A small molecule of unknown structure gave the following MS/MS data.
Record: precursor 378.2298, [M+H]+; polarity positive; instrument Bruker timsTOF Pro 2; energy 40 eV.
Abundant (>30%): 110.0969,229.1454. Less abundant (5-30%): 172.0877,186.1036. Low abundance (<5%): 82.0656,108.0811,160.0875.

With [M+H]+ as the ion type, we get M = 378.2298 - 1.0073 = 377.2225.
Accurate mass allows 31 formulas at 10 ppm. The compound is C22H27N5O (+2.6 ppm, 12 rings plus double bonds).
Working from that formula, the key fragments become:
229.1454 C13H17N4+, loss of C9H11NO
186.1036 C11H12N3+, loss of C11H16N2O
172.0877 C10H10N3+, loss of C12H18N2O
110.0969 C7H12N+, loss of C15H16N4O
Bond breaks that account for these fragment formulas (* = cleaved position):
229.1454 *C(C)N1CCC(c2nnc3ccccn23)CC1
186.1036 *CCC(CC*)c1nnc2ccccn12
110.0969 *C1CCN(C(*)C)CC1
Assigned: N-(2,4-dimethylphenyl)-2-(4-{[1,2,4]triazolo[4,3-a]pyridin-3-yl}piperidin-1-yl)propanamide / C22H27N5O / Cc1ccc(NC(=O)C(C)N2CCC(c3nnc4ccccn34)CC2)c(C)c1
The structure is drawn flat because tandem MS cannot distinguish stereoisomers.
